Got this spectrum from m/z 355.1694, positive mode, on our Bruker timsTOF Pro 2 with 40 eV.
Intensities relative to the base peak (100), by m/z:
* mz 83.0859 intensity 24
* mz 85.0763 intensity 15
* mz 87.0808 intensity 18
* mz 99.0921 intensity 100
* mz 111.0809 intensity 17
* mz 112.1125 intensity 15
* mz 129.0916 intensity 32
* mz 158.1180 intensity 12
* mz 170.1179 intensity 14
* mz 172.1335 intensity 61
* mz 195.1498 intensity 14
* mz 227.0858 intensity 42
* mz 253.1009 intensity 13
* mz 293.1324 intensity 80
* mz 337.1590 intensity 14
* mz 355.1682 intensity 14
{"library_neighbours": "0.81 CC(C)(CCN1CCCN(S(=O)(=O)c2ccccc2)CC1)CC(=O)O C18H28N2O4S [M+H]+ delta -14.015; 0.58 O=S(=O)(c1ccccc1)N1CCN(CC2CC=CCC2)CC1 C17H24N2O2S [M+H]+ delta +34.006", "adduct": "[M+H]+", "neutral_mass": "354.1613", "formula": "C17H26N2O4S", "precursor_ion": "C17H27N2O4S+", "fragments": "293.1324 C15H21N2O2S+; 227.0858 C10H15N2O2S+; 172.1335 C9H18NO2+; 129.0916 C7H13O2+; 111.0809 C7H11O+; 99.0921 C5H11N2+; 87.0808 C5H11O+; 83.0859 C6H11+", "name": "5-[4-(benzenesulfonyl)piperazin-1-yl]-3,3-dimethylpentanoic acid", "smiles": "CC(C)(CCN1CCN(S(=O)(=O)c2ccccc2)CC1)CC(=O)O"}
